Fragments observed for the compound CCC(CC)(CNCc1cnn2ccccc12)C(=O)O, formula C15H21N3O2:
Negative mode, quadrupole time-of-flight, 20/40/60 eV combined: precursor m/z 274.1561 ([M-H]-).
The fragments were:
	274.1566=0.782
	146.0716=0.042
	117.0459=1.000
	115.0766=0.110
	90.0364=0.031
	89.0399=0.029
Collision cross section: 170.0
